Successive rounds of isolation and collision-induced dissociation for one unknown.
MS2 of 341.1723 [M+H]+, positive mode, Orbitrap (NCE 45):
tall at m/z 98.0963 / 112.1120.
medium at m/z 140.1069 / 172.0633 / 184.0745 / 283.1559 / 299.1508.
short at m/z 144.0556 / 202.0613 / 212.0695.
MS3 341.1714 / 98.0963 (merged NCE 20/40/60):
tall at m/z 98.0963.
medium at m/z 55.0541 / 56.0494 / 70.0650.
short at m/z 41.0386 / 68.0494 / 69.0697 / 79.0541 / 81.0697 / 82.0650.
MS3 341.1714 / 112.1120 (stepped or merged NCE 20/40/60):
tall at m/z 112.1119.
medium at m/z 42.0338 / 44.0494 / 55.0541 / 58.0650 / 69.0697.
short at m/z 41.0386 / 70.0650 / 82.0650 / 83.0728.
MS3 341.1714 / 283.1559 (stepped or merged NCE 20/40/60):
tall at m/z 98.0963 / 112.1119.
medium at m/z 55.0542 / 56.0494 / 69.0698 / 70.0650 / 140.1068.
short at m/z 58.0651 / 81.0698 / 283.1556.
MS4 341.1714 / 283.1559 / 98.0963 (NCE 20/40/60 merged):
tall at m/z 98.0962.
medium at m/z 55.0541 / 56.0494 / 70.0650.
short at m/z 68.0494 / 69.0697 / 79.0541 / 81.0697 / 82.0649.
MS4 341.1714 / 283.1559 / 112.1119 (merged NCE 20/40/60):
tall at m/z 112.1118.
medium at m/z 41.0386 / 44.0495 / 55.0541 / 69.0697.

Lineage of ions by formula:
C17H21N6O2+, minus C11H9N5O2 gives C6H12N+
C17H21N6O2+, minus C10H7N5O2 gives C7H14N+
C17H21N6O2+, minus CH2N2O gives C16H19N4O+, minus C10H7N3O gives C6H12N+
C17H21N6O2+, minus CH2N2O gives C16H19N4O+, minus C9H5N3O gives C7H14N+
- Molecular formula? C17H20N6O2
- What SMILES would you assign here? CC1CCCN(C(=O)Cn2c(-c3nonc3N)nc3ccccc32)C1
